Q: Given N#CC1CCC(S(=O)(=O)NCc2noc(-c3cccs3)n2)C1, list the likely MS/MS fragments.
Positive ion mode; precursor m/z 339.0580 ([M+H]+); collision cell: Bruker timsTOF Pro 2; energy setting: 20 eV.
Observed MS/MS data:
m/z = 339.0590 y = 100; m/z = 110.9904 y = 37; m/z = 182.0384 y = 31; m/z = 227.9896 y = 13; m/z = 123.0928 y = 10; m/z = 94.0657 y = 8; m/z = 187.0545 y = 8; m/z = 211.0162 y = 8; m/z = 181.0313 y = 5; m/z = 153.0130 y = 5
